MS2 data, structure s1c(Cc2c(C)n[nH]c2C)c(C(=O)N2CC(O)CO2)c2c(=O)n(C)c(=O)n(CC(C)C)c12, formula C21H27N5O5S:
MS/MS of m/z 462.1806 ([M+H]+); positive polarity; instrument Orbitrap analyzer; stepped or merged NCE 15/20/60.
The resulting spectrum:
Masse 57.070 Int. 6 "C4H9+"
Masse 109.076 Int. 11 "C6H9N2+"
Masse 204.048 Int. 6
Masse 215.028 Int. 6 "C11H7N2OS+"
Masse 232.054 Int. 33 "C11H10N3OS+"
Masse 250.065 Int. 18
Masse 260.049 Int. 16
Masse 261.033 Int. 6
Masse 289.076 Int. 26 "C13H13N4O2S+"
Masse 302.048 Int. 18
Masse 317.071 Int. 14 "C14H13N4O3S+"
Masse 373.133 Int. 100 "C18H21N4O3S+"
